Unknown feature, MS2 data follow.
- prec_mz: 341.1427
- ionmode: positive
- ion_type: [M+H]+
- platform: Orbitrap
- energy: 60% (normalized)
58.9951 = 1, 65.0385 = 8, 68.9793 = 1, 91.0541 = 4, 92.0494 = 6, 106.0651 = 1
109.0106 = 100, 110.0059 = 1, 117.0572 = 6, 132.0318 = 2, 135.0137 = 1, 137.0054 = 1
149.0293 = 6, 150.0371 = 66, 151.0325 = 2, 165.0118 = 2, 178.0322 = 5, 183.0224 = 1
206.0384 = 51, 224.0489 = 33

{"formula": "C18H20N4OS", "smiles": "C(CNC(=O)c1cc(-c2sc(C)nc2C)[nH]n1)Cc1ccccc1"}
